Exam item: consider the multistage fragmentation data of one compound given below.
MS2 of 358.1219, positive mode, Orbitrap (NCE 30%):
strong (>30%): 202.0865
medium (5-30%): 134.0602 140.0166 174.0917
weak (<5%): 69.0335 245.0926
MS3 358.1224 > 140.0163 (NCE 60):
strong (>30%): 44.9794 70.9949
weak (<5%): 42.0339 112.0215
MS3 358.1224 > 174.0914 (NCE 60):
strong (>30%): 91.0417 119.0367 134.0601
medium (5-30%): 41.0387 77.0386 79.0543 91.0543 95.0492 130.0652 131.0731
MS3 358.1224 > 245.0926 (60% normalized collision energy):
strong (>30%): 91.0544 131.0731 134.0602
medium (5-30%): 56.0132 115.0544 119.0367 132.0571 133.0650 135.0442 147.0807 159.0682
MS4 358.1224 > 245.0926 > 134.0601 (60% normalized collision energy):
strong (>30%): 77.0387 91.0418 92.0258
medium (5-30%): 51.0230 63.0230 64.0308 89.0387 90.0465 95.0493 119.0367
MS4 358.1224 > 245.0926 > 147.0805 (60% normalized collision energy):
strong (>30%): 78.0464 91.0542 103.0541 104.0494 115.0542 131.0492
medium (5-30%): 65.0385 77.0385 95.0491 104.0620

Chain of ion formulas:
C18H20N3O3S+ -(C12H14N2O2)-> C6H6NOS+
C18H20N3O3S+ -(C7H8N2O2S)-> C11H12NO+
C18H20N3O3S+ -(C5H7NS)-> C13H13N2O3+ -(C5H5NO2)-> C8H8NO+
- Which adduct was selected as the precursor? [M+H]+
- Formula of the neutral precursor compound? C18H19N3O3S
- Proposed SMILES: Cc1nc(C)sc1C(=O)NCCc1coc(-c2ccc(OC)cc2)n1
